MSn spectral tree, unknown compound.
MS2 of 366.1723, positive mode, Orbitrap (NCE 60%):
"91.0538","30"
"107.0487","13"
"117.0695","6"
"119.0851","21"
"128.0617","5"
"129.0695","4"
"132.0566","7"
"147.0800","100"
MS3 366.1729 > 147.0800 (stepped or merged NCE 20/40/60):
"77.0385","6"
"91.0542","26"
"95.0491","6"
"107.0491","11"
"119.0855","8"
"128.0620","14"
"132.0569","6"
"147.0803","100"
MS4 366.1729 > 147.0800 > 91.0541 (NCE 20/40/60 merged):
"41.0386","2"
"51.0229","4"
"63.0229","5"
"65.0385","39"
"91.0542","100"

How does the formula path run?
C19H28NO4S+ -(C9H17NO3S)-> C10H11O+ -(C3H4O)-> C7H7+
adduct: [M+H]+
formula: C19H27NO4S
smiles: CCOC1CC2(CCN(S(=O)(=O)CCc3ccc4c(c3)CCO4)C2)C1
name: 6-[2-(2,3-dihydro-1-benzofuran-5-yl)ethanesulfonyl]-2-ethoxy-6-azaspiro[3.4]octane
